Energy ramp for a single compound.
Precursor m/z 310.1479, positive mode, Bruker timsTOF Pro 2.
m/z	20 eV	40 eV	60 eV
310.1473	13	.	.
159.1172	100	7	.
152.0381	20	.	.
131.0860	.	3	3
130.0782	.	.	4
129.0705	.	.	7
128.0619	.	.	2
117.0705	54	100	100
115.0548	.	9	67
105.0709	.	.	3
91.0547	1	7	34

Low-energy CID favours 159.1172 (C12H15+), whereas high-energy CID favours 117.0705 (C9H9+).
Adduct	[M+H]+
Fragments	159.1172 C12H15+, 152.0381 C4H10NO3S+, 117.0705 C9H9+, 115.0548 C9H7+, 91.0547 C7H7+
Formula	C16H23NO3S
Smiles	CCS(=O)(=O)CC(=O)NCC1(C)CCCc2ccccc21
